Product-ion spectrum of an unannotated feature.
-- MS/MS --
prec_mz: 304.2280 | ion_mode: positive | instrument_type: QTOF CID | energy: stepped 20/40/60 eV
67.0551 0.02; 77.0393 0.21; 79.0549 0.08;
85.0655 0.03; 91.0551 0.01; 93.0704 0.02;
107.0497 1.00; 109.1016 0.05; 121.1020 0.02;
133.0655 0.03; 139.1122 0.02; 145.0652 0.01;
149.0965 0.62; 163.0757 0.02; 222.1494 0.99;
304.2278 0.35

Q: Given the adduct [M+H]+, what is the neutral mass? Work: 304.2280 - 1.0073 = 303.2207 Da.
Of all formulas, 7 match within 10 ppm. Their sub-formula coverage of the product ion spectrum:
C12H29N7S +0.7 ppm, 37%
C19H29NO2 +2.9 ppm, 92%
C14H30ClN5 +5.8 ppm, 86%
C12H26FN7O +8.0 ppm, 7%
Result: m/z 85.0655 explained (C5H9O+, C19H29NO2); not explained (C14H30ClN5).
Preferred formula C19H29NO2 -- +2.9 ppm, RDBE 6, strongest fragment support.
Taking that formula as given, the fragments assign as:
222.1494 C13H20NO2+, loss of C6H10
149.0965 C10H13O+, loss of C9H17NO
109.1016 C8H13+, loss of C11H17NO2
107.0497 C7H7O+, loss of C12H23NO
79.0549 C6H7+, loss of C13H23NO2
77.0393 C6H5+, loss of C13H25NO2; phenyl
Pretty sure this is N-{[3-(propan-2-yloxy)phenyl]methyl}-6-oxaspiro[4.5]decan-9-amine, C19H29NO2, SMILES CC(C)Oc1cccc(CNC2CCOC3(CCCC3)C2)c1.
